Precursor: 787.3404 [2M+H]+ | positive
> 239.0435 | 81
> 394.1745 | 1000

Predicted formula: C20H22F3N3O2
Index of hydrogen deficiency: 10
Instrument: Bruker timsTOF Pro 2
Which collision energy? 60 eV
CCS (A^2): 283.5
